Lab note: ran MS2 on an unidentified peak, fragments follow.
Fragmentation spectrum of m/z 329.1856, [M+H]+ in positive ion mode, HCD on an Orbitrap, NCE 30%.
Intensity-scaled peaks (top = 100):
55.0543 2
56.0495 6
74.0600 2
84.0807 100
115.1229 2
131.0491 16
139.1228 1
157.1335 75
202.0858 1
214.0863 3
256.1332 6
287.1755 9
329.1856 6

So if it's [M+H]+, the molecule itself is 329.1856 - 1.0073 = 328.1783 Da.
18 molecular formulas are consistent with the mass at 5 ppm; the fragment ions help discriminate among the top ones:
C19H24N2O3 -1.1 ppm, 100%
C13H25N6O2P +2.0 ppm, 98%
C12H21FN8O2 +3.6 ppm, 99%
Result: C19H24N2O3 (-1.1 ppm, RDBE 9). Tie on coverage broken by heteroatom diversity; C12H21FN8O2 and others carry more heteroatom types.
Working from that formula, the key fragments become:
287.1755 C17H23N2O2+, loss of ketene (C2H2O)
256.1332 C16H18NO2+, loss of C3H7NO
157.1335 C8H17N2O+, loss of C11H8O2
131.0491 C9H7O+, loss of C10H18N2O2
84.0807 C5H10N+, loss of C14H15NO3; tetrahydropyridinium (piperidine type)
56.0495 C3H6N+, loss of C16H19NO3
Substructure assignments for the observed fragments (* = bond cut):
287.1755 *N(C)C1CCN(C(=O)CCc2cc3ccccc3o2)CC1
256.1332 *C1CCN(C(=O)CCc2cc3ccccc3o2)CC1
157.1335 *N1CCC(N(C)C(C)=O)CC1
131.0491 *Cc1cc2ccccc2o1
The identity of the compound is CC(=O)N(C)C1CCN(C(=O)CCc2cc3ccccc3o2)CC1, formula C19H24N2O3.
